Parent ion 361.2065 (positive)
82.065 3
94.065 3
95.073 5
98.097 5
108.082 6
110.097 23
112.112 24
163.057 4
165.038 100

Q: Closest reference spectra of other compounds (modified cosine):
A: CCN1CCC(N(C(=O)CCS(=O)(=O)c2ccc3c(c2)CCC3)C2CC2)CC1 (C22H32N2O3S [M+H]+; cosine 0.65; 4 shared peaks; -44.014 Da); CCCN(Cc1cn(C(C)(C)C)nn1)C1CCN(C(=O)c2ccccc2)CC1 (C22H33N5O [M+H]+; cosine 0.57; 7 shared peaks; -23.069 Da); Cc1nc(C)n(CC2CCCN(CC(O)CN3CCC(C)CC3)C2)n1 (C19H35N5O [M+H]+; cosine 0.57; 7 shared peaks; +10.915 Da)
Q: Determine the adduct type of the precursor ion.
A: [M+H]+
Q: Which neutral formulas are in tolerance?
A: C19H28N4OS (+2.3 ppm), C18H30ClFN2O2 (+3.4 ppm), C12H25FN10S (+6.6 ppm), C15H30F2O7 (+9.1 ppm); 43 CHNOPSFCl formulas within 10 ppm
Q: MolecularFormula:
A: C19H28N4OS
Q: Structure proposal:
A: CN1CCCC(CN(C)Cc2nnc(-c3cc4c(s3)CCCC4)o2)C1
Q: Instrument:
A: Bruker timsTOF Pro 2
Q: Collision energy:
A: 60 eV
Q: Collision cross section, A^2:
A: 194.8
